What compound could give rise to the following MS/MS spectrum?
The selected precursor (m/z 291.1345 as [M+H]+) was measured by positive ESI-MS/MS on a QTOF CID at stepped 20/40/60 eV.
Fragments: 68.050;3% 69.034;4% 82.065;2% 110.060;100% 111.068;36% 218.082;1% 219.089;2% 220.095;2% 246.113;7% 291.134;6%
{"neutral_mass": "290.1267", "precursor_ion": "C15H19N2O4+", "fragments": "246.113 C14H16NO3+, 111.068 C6H9NO+, 110.060 C6H8NO+, 68.050 C4H6N+", "neutral_losses": "CH3NO (formamide (or NH3 + CO)) to 246.113", "formula": "C15H18N2O4", "rdbe": "8", "groups": "amide; benzene ring", "smiles": "Cc1nc(COc2ccc(OC(C)C(N)=O)cc2)oc1C"}
